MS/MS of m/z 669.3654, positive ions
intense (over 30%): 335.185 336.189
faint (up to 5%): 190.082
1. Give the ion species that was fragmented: [2M+H]+
2. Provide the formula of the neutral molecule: C20H22N4O
3. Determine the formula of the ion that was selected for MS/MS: C40H45N8O2+
4. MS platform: Bruker timsTOF Pro 2
5. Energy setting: 20 eV
6. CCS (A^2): 280.6
